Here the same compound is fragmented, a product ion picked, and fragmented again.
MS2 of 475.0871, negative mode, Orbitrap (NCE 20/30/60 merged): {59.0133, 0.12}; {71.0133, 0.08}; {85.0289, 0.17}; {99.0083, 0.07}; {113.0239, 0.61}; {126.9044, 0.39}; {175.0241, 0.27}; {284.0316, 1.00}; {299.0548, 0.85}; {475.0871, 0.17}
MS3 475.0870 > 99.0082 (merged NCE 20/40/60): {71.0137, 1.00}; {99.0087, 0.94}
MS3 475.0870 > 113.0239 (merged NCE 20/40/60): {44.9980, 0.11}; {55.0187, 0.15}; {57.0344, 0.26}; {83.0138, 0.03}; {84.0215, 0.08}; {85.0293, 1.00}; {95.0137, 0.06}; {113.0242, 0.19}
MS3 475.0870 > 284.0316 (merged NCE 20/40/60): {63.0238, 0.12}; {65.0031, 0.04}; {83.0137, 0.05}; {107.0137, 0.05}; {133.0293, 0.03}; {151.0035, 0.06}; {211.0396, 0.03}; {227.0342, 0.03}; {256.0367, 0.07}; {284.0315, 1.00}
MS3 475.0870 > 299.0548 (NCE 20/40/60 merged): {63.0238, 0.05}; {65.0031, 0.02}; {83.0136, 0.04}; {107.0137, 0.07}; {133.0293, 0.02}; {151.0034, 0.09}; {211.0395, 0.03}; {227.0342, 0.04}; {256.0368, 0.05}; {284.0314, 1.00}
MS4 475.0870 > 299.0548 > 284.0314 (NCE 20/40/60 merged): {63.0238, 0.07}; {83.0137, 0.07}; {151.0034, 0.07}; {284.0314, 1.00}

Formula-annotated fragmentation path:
C22H19O12- -(C18H16O9)-> C4H3O3-
C22H19O12- -(C17H14O9)-> C5H5O3-
C22H19O12- -(C7H11O6)-> C15H8O6-
C22H19O12- -(C6H8O6)-> C16H11O6- -(CH3)-> C15H8O6-
1. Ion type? [M-H]-
2. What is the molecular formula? C22H20O12
3. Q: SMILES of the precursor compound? COc1ccc(-c2cc(=O)c3c(O)cc(OC4OC(C(=O)O)C(O)C(O)C4O)cc3o2)cc1O
4. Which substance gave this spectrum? DiosMetin 7-O-beta-D-Glucuronide
